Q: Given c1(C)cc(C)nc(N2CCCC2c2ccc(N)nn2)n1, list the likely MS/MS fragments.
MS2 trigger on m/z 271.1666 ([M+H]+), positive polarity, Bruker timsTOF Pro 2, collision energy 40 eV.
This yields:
Strong [> 30 %]: 133.0640 [C7H7N3+], 136.0877 [C7H10N3+], 148.0876 [C8H10N3+], 176.1190 [C10H14N3+]
Medium [5–30 %]: 94.0648, 96.0556 [C4H6N3+], 107.0607 [C6H7N2+], 121.0765 [C7H9N2+], 124.0875 [C6H10N3+], 131.0607 [C8H7N2+], 146.0719 [C8H8N3+], 161.0956 [C9H11N3+], 162.1029 [C9H12N3+], 174.1032 [C10H12N3+]
Weak [≤ 5 %]: 78.0340 [C5H4N+], 80.0494, 104.0495 [C7H6N+], 106.0651, 109.0769 [C6H9N2+], 119.0604 [C7H7N2+]
Collision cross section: 160.1
